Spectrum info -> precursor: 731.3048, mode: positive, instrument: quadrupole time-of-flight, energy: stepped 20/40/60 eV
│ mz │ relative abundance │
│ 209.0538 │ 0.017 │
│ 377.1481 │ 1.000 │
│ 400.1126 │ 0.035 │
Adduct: [2M+Na]+. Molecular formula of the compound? C20H22N2O4. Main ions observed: 377.1481 C20H22N2NaO4+. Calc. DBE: 11. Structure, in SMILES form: CCOC(=O)Nc1cccc(OCC(=O)N2CCCc3ccccc32)c1.
